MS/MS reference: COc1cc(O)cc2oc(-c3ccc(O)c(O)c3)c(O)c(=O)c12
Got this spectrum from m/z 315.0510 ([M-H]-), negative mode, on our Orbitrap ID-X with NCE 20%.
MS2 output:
165.0185(10%) C8H5O4-
193.0133(11%) C9H5O5-
315.0501(100%) C16H11O7-
